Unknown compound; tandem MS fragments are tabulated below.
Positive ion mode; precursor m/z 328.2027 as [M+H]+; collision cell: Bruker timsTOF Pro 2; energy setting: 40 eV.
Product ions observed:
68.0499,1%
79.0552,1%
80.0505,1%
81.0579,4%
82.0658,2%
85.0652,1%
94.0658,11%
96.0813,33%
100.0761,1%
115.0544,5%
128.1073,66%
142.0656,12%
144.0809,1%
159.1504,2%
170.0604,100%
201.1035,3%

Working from [M+H]+: M = 328.2027 - 1.0073 = 327.1954 Da.
Searched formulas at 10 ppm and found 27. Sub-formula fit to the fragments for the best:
C10H27FN7O2P +1.9 ppm, 91%
C19H25N3O2 +2.3 ppm, 98%
C9H23F2N9O2 +3.5 ppm, 91%
C14H26ClN7 +4.9 ppm, 63%
Most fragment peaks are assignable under C19H25N3O2, so it is kept (+2.3 ppm, RDBE 9).
Fragment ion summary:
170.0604 C11H8NO+, loss of C8H18N2O
142.0656 C10H8N+, loss of C9H18N2O2
128.1073 C7H14NO+, loss of C12H12N2O
96.0813 C6H10N+, loss of C13H16N2O2
94.0658 C6H8N+, loss of C13H18N2O2
81.0579 C5H7N+, loss of C14H19N2O2
Result: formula C19H25N3O2, SMILES COC1CC(CN(C)C(=O)Cc2cnc3ccccc3c2)N(C)C1
